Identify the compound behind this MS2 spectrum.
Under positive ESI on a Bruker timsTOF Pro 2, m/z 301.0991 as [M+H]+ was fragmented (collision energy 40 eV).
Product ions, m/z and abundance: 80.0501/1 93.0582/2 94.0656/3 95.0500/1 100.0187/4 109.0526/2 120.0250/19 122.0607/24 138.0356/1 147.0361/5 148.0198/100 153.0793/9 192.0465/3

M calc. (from [M+H]+): 301.0991 - 1.0073 = 300.0918 Da
formula_candidates=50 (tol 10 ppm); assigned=C16H13FN2O3; error=+2.7 ppm; rdbe=11
Fragments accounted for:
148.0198 C8H3FNO+, loss of C8H11NO2
147.0361 C8H4FN2+, loss of C8H10O3
120.0250 C7H3FN+, loss of C9H11NO3
100.0187 C7H2N+, loss of C9H12FNO3
Suggested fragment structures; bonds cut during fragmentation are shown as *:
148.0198 *C(=O)c1cccc(F)c1C#N
120.0250 *c1cccc(F)c1C#N
100.0187 *c1cccc(*)c1C#N
Final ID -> N#Cc1c(F)cccc1C(=O)N1CCOC(c2ccco2)C1 | C16H13FN2O3
